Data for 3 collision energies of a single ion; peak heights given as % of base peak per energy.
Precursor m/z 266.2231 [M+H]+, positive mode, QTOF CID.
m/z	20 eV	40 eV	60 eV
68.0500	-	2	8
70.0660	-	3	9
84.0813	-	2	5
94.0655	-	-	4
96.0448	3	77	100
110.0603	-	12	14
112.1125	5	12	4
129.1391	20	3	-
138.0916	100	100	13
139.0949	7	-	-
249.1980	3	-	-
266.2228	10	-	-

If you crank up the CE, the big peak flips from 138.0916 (C8H12NO+) to 96.0448 (C5H6NO+).
FORMULA: C15H27N3O
SMILES: CCCc1nc(C)c(CN2CCCCC2CCN)o1
NAME: 2-{1-[(4-methyl-2-propyl-1,3-oxazol-5-yl)methyl]piperidin-2-yl}ethan-1-amine
